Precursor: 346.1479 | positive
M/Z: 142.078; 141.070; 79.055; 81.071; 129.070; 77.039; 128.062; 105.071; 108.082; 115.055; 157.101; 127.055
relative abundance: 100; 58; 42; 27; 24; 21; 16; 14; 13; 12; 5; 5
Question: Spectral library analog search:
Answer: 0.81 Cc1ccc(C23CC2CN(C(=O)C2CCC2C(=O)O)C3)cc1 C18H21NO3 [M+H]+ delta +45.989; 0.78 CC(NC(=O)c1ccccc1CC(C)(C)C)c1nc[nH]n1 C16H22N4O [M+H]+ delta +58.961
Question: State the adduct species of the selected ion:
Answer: [M+H]+
Question: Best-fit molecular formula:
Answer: C19H23NO3S
Question: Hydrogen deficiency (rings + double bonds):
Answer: 9
Question: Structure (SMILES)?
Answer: Cc1cccc(C2=CCN(C(=O)C3CC4(C3)CS(=O)(=O)C4)CC2)c1
Question: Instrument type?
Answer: Bruker timsTOF Pro 2
Question: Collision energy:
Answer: 60 eV
Question: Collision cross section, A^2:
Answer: 196.0
